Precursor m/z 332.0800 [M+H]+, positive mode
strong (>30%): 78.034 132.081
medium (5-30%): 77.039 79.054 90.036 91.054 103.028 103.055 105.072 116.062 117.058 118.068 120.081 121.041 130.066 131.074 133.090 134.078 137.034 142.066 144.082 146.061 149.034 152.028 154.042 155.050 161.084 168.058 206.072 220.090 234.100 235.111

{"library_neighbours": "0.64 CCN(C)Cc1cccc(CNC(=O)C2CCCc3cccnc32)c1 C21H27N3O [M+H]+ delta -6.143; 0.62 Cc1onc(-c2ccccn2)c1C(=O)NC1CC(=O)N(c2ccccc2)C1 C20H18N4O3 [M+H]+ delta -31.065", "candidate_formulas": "C16H14ClN3O3 (+1.1 ppm), C13H14FNO8 (+7.2 ppm), C10H19Cl2N3O5 (+7.7 ppm), C11H11F6N3O2 (-8.5 ppm); 74 CHNOPSFCl formulas within 10 ppm", "formula": "C16H14ClN3O3", "fragments": "133.090 C9H11N+, 132.081 C9H10N+, 117.058 C8H7N+", "smiles": "Cc1cc(C)c(NC(=O)Cn2c(=O)oc3cccnc32)c(Cl)c1", "instrument": "Bruker timsTOF Pro 2", "collision_energy": "60 eV", "ccs": "243.9"}
